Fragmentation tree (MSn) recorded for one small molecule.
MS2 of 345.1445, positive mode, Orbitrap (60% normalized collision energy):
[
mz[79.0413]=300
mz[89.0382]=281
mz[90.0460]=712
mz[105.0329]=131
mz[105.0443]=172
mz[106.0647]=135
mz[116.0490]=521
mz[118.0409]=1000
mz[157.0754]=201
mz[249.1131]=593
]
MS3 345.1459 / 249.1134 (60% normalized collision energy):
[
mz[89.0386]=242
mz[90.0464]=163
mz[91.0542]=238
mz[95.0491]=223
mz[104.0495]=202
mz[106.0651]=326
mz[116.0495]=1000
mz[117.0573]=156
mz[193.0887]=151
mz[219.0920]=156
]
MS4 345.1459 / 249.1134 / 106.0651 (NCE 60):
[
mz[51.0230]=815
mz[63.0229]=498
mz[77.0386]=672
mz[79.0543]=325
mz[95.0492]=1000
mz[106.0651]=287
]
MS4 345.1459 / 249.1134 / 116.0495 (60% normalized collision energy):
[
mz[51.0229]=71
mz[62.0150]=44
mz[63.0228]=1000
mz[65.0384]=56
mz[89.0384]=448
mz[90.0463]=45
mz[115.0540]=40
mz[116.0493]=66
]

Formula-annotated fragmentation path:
C19H17N6O+, minus C4H4N2O gives C15H13N4+, minus C8H5N3 gives C7H8N+
C19H17N6O+, minus C4H4N2O gives C15H13N4+, minus C7H7N3 gives C8H6N+
{"adduct": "[M+H]+", "formula": "C19H16N6O", "smiles": "c1(-c2ccncc2)cc(NC(=O)c2ccc(Cn3cccn3)cc2)n[nH]1"}
